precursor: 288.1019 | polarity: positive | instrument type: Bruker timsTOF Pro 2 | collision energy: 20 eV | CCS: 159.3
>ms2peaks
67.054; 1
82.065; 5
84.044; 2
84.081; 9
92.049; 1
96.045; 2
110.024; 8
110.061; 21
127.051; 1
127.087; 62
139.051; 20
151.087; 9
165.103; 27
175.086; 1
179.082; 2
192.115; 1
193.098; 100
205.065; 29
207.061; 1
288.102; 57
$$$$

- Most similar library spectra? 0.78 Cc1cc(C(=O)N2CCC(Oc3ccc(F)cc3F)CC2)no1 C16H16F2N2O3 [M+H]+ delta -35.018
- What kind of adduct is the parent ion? [M+H]+
- Possible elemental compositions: C9H11F2N7O2 (+1.4 ppm), C11H17N3O4S (+2.3 ppm), C14H13F4NO (+4.5 ppm), C9H20ClFN3O2P (-6.8 ppm), C17H12F3N (+8.5 ppm); 38 CHNOPSFCl formulas within 10 ppm
- From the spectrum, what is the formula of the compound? C11H17N3O4S
- Predicted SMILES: Cc1cc(C(=O)N2CCCC(NS(C)(=O)=O)C2)no1
